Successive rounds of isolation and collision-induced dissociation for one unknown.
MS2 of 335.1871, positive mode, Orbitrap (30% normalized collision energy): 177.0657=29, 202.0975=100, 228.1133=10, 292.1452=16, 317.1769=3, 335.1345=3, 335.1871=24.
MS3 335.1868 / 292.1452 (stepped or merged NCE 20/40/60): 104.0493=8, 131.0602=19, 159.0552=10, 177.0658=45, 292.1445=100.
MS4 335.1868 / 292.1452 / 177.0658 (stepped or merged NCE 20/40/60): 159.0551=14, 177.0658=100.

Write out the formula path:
C20H23N4O+, minus C2H5N gives C18H18N3O+
Which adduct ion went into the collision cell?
[M+H]+
Q: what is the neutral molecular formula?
C20H22N4O
Tentative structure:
Cc1ccc2nc(C(=O)N3CCN(c4ccccc4C)CC3)cn2c1
What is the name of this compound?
1-{6-METHYLIMIDAZO[1,2-A]PYRIDINE-2-CARBONYL}-4-(2-METHYLPHENYL)PIPERAZINE
